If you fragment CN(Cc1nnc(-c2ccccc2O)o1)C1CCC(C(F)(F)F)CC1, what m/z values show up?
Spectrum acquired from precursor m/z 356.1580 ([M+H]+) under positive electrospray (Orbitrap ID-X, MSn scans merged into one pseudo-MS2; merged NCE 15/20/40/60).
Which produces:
strong (>30%): 44.0494 [C2H6N+] 194.1152 [C9H15F3N+]
medium (5-30%): 65.0197 [C2H3F2+] 91.0542 [C7H7+] 109.0448 [C7H6F+] 111.0604 [C7H8F+] 131.0666 [C7H9F2+] 356.1578 [C17H21F3N3O2+]
weak (<5%): 59.0291 [C3H4F+] 67.0541 [C5H7+] 75.0229 [C6H3+] 103.0353 [C5H5F2+]
